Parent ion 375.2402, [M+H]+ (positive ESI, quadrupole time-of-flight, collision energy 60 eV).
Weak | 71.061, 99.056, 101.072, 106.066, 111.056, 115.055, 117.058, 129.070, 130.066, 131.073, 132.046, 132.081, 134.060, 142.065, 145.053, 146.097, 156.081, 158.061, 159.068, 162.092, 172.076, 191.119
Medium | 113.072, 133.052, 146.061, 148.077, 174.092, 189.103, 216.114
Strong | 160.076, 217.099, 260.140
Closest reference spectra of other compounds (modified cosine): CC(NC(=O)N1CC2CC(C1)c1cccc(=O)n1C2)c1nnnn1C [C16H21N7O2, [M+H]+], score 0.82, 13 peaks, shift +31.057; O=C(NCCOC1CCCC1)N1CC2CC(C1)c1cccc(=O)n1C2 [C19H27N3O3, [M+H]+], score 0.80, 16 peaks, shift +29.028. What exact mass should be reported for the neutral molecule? 374.2318. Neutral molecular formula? C20H30N4O3. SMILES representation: CC1(C)COCCN1CCNC(=O)N1CC2CC(C1)c1cccc(=O)n1C2.
